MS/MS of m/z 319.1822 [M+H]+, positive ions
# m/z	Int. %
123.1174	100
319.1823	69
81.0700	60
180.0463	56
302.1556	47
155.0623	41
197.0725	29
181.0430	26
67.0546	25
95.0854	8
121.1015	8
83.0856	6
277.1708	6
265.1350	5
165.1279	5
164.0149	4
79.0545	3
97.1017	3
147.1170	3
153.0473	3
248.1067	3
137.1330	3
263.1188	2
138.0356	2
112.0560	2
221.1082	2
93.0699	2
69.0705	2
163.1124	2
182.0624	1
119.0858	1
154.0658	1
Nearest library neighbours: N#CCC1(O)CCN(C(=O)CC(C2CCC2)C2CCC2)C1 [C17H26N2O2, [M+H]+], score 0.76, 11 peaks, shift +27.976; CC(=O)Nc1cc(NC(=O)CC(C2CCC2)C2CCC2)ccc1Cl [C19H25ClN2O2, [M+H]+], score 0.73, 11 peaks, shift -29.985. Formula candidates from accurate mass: C11H23FN8S (-0.4 ppm), C18H23FN2O2 (+1.8 ppm), C15H24F2N2O3 (-1.8 ppm), C8H21F3N8O2 (+3.0 ppm); 24 CHNOPSFCl formulas within 10 ppm. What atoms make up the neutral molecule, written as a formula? C18H23FN2O2. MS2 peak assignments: 302.1556 C18H21FNO2+, 180.0463 C9H7FNO2+, 155.0623 C7H8FN2O+, 123.1174 C9H15+, 81.0700 C6H9+. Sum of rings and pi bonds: 8. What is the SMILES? C(=O)(CC(C1CCC1)C1CCC1)Nc1ccc(F)c(C(N)=O)c1. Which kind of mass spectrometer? Bruker timsTOF Pro 2. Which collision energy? 20 eV. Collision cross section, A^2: 182.4.
